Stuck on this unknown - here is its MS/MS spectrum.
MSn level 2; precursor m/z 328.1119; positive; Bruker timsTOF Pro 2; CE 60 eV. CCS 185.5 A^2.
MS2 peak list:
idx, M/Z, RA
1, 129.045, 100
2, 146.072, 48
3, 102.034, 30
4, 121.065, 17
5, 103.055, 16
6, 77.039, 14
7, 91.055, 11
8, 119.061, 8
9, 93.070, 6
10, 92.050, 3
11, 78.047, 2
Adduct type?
[M+H]+
Molecular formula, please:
C17H17N3O2S
Write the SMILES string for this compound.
CC(Nc1ncnc2ccccc12)c1ccc(S(C)(=O)=O)cc1
Putative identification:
N-[1-(4-methanesulfonylphenyl)ethyl]quinazolin-4-amine
